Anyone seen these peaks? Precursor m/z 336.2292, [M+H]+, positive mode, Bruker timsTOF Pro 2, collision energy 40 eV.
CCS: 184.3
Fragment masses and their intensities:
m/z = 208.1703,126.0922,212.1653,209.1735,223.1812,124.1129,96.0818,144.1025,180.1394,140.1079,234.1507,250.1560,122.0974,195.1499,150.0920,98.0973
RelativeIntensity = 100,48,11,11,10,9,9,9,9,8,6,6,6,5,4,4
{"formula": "C18H29N3O3", "groups": "alcohol; tertiary amine; piperidine", "smiles": "OC1(Cc2nc(C3CC3)no2)CCCN(CCOCC2CCC2)C1"}
